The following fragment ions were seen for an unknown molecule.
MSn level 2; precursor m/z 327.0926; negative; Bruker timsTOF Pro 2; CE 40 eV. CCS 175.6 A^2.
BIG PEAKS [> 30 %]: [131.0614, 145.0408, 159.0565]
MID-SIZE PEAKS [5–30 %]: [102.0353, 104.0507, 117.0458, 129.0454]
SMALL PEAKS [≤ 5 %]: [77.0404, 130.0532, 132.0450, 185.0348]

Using [M-H]-, the arithmetic 327.0926 + 1.0073 gives 328.0999 Da for M.
Filtering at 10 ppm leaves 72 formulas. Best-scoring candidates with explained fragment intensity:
C16H16N4O2S +1.5 ppm, 98%
C13H17FN4O3S -2.0 ppm, 99%
C11H11F3N8O -2.8 ppm, 100%
C21H13FN2O -4.0 ppm, 99%
C13H14F2N4O4 +4.8 ppm, 99%
No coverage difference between C16H16N4O2S and C11H11F3N8O was observed; formula = C16H16N4O2S (+1.5 ppm, RDBE 11).
Explaining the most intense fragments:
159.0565 C9H7N2O-, loss of C7H8N2OS
145.0408 C8H5N2O-, loss of C8H10N2OS
131.0614 C8H7N2-, loss of C8H8N2O2S
130.0532 C8H6N2-, loss of C8H9N2O2S
117.0458 C7H5N2-, loss of C9H10N2O2S
Portions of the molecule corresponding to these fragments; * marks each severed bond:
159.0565 *Cn1c(=O)cnc2ccccc21
145.0408 *n1c(=O)cnc2ccccc21
Candidate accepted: c1cccc2ncc(=O)n(CC(=O)NCc3ncc(CC)s3)c12, C16H16N4O2S.
